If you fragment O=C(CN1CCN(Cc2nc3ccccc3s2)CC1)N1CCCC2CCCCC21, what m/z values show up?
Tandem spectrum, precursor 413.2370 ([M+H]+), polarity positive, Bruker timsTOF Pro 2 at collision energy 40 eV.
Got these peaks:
70.0655 3
97.0763 18
98.0841 61
111.0919 100
113.1073 5
136.0217 10
139.0872 3
148.0221 4
162.0373 7
189.0484 12
203.0640 12
215.0643 4
229.0797 3
246.1063 93
248.1042 6
278.2236 8
Ion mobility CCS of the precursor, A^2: 208.9
